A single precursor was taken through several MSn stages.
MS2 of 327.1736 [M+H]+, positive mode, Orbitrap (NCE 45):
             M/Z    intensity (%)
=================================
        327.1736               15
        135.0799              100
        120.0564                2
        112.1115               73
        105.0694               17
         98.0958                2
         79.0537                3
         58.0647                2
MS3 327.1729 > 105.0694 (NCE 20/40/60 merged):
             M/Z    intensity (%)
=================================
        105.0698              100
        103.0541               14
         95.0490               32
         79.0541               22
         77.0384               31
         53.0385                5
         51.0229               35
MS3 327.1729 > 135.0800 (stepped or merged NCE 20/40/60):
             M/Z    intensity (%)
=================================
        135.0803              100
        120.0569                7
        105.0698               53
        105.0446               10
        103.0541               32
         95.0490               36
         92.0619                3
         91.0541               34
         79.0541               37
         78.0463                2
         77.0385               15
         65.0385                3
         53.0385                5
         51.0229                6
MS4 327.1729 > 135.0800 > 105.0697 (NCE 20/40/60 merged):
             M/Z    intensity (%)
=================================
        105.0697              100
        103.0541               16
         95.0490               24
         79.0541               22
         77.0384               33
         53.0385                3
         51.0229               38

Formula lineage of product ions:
C16H27N2O3S+ -(C8H18N2O3S)-> C8H9+
C16H27N2O3S+ -(C7H16N2O2S)-> C9H11O+ -(CH2O)-> C8H9+
Formula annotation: C16H26N2O3S. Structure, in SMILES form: N1(C)CCC(CNS(=O)(=O)CCc2ccc(OC)cc2)CC1.
